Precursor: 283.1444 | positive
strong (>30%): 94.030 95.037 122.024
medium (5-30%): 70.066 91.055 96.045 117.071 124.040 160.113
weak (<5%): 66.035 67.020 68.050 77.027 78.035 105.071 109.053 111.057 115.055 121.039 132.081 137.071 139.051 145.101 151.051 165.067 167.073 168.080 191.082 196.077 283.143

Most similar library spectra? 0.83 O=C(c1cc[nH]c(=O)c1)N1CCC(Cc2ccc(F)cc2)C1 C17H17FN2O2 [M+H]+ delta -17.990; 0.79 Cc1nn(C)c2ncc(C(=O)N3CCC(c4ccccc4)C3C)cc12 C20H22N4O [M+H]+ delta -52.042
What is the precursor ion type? [M+H]+
Candidate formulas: C8H20FN6O2P (+0.7 ppm), C17H18N2O2 (+1.0 ppm), C10H18N8S (-1.4 ppm), C11H20F2N2O4 (-7.1 ppm); 24 CHNOPSFCl formulas within 10 ppm
Neutral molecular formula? C17H18N2O2
Notable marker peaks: 91.055 = benzyl/tropylium; 70.066 = pyrrolinium (proline/pyrrolidine immonium)
SMILES: O=C(c1cc[nH]c(=O)c1)N1CCCC1Cc1ccccc1
Instrument: Bruker timsTOF Pro 2
Energy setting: 40 eV
Collision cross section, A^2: 164.7
